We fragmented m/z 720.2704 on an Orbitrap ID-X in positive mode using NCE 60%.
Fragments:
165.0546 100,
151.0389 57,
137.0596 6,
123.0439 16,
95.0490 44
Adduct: [M+NH4]+
Formula: C31H42O18
Groups: ester; phenol; alcohol; methoxy; glycoside; benzene ring
Smiles: CC=C1C(OC2OC(CO)C(O)C(O)C2O)OC=C(C(=O)OC)C1CC(=O)OCC1OC(OCCc2ccc(O)c(O)c2)C(O)C(O)C1O
Name: Neonuezhenide
